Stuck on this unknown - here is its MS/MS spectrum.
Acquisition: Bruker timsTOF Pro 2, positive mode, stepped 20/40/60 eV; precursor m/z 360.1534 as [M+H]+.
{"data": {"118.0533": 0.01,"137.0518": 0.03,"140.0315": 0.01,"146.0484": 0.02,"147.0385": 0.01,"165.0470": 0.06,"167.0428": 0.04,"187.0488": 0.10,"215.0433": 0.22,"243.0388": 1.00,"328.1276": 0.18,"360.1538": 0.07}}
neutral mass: 359.1457
precursor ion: C16H21F3N3O3+
formula: C16H20F3N3O3
rdbe: 7
smiles: c1(C(=O)N(CC)CC(C)OC)ccc2c(c1)[nH]c(=O)n2CC(F)(F)F
